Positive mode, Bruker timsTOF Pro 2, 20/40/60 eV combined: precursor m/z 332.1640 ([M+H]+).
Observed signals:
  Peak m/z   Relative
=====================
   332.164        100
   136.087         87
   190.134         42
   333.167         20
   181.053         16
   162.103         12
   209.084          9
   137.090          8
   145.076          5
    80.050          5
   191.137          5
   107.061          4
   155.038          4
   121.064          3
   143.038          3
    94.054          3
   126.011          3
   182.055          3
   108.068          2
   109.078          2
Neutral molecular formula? C17H22ClN5. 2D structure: CCc1cc(N2CCC(Nc3nccc(C)c3Cl)CC2)ncn1.
